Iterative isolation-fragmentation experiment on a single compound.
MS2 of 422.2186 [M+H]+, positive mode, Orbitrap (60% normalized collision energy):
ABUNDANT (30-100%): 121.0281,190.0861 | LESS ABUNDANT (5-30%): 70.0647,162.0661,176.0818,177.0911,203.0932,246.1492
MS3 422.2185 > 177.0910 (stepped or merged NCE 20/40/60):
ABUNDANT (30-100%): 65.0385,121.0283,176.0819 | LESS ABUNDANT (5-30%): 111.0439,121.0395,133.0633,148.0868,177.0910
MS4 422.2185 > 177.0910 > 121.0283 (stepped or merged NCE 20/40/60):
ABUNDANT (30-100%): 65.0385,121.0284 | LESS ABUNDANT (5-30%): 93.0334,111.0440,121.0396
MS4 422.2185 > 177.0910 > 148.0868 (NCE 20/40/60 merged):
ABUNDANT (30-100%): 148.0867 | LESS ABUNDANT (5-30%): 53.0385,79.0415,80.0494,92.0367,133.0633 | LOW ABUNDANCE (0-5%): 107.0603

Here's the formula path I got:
C23H28N5O3+ -(C12H15N5O)-> C11H13O2+ -(C4H8)-> C7H5O2+
1. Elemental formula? C23H27N5O3
2. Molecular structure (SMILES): CCCCOc1ccc(C(=O)N2CCN(c3nc4ccncc4n(C)c3=O)CC2)cc1
3. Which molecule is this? 2-[4-(4-BUTOXYBENZOYL)PIPERAZIN-1-YL]-4-METHYL-3H,4H-PYRIDO[3,4-B]PYRAZIN-3-ONE
